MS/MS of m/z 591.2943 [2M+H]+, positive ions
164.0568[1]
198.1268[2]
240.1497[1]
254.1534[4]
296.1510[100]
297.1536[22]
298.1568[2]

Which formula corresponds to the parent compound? C16H17N5O. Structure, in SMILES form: O=c1[nH]nc2ccc(N3CCC(c4ccccc4)CC3)nn12. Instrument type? Bruker timsTOF Pro 2. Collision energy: stepped 20/40/60 eV. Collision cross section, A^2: 235.0.
